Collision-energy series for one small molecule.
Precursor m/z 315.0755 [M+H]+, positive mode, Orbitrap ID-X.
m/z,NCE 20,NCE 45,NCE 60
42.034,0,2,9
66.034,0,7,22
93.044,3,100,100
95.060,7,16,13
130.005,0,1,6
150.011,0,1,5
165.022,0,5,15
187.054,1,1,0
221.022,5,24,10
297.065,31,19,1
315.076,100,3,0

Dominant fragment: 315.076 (C14H12ClN6O+) at low energy, 93.044 (C5H5N2+) at high energy.
FRAGMENTS	297.065 C14H10ClN6+; 221.022 C9H6ClN4O+; 95.060 C5H7N2+; 93.044 C5H5N2+
FORMULA	C14H11ClN6O
SMILES	Cc1nccc(C(=O)Nc2ccn(-c3ncccc3Cl)n2)n1
